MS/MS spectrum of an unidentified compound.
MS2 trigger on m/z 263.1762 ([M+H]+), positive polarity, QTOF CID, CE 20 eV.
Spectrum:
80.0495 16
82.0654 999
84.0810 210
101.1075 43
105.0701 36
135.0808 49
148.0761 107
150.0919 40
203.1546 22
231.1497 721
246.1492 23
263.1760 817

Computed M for [M+H]+: 263.1762 - 1.0073 = 262.1689
8 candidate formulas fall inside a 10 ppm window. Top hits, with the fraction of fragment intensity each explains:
C15H22N2O2 +3.0 ppm, 100%
C10H23ClN6 +6.3 ppm, 58%
C8H19FN8O +8.9 ppm, 66%
Chosen: C15H22N2O2. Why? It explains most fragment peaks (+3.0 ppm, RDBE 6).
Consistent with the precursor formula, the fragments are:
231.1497 C14H19N2O+, loss of methanol (CH4O)
150.0919 C9H12NO+, loss of C6H11NO
148.0761 C9H10NO+, loss of C6H13NO
135.0808 C9H11O+, loss of C6H12N2O
105.0701 C8H9+, loss of C7H14N2O2
101.1075 C5H13N2+, loss of C10H10O2
84.0810 C5H10N+, loss of C10H13NO2; tetrahydropyridinium (piperidine type)
82.0654 C5H8N+, loss of C10H15NO2
These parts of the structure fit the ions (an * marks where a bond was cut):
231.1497 *Cc1cccc(CC(=O)NC2CCNCC2)c1
150.0919 *Cc1cccc(CC(=O)N*)c1
148.0761 *Cc1cccc(CC(=O)N*)c1
135.0808 *Cc1cccc(COC)c1
Here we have 2-[3-(methoxymethyl)phenyl]-N-(piperidin-4-yl)acetamide, C15H22N2O2, whose SMILES is COCc1cccc(CC(=O)NC2CCNCC2)c1.
